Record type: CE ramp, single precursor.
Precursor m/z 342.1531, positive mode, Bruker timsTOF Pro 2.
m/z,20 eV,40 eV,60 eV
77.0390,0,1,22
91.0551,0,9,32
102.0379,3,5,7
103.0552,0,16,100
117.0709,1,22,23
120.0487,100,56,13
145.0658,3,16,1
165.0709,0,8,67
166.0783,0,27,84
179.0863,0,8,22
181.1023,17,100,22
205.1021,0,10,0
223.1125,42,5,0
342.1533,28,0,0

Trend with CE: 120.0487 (C4H10NOS+) dominant early, 103.0552 (C8H7+) dominant late.
adduct: [M+H]+
fragments: 223.1125 C16H15O+, 181.1023 C14H13+, 179.0863 C14H11+, 145.0658 C10H9O+, 120.0487 C4H10NOS+, 117.0709 C9H9+, 103.0552 C8H7+, 91.0551 C7H7+
formula: C20H23NO2S
smiles: O=C(CC(Cc1ccccc1)c1ccccc1)N1CCS(=O)CC1
